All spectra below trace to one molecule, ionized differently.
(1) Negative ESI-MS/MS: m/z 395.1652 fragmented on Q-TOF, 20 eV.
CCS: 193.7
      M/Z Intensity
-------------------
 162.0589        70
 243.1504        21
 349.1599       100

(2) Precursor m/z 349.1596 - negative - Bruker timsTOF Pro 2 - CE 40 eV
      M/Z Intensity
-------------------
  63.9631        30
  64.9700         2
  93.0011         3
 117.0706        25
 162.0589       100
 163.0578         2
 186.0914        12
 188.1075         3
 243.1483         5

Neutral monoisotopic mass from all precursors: 350.1670 from 395.1652 as [M+HCOO]-; 350.1669 from 349.1596 as [M-H]-.
1. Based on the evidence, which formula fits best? C18H26N2O3S
2. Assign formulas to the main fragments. from the [M+HCOO]- precursor, 349.1599 C18H25N2O3S-; 243.1504 C15H19N2O-; 162.0589 C6H12NO2S-
3. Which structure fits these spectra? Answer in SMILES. N(C(=O)N1CC(C)S(=O)(=O)C(C)C1)C(C)c1cccc(C2CC2)c1
4. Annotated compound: N-[1-(3-cyclopropylphenyl)ethyl]-2,6-dimethyl-1,1-dioxo-1lambda6-thiomorpholine-4-carboxamide
